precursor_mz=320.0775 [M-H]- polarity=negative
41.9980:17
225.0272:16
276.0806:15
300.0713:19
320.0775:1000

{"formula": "C13H17F2NO4S", "smiles": "c1(C)oc(C)cc1S(=O)(=O)NC(=O)C1CCCC(F)(F)C1", "instrument": "Orbitrap ID-X", "collision_energy": "20% (normalized)"}
